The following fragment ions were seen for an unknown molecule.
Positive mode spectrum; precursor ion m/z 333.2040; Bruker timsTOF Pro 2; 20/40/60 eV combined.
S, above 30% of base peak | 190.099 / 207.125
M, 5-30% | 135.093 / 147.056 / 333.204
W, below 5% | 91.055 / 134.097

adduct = [M+H]+
neutral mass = 332.1961
precursor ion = C16H25N6O2+
fragments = 207.125 C10H15N4O+, 190.099 C10H12N3O+, 147.056 C8H7N2O+
formula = C16H24N6O2
rdbe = 8
groups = amide; tertiary amine; piperidine; pyrazole
smiles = CC(C)(C)c1nnc(CN2CCCC(c3cc(C(N)=O)[nH]n3)C2)o1
